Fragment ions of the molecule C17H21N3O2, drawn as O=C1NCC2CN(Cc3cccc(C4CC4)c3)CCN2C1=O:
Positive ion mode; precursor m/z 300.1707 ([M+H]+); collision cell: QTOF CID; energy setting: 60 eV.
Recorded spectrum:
strong [>30%]: [91.055 115.054 116.062]
medium [5-30%]: [77.039 103.054 127.055 128.062 129.070 131.086]
weak [<5%]: [89.039 105.070]
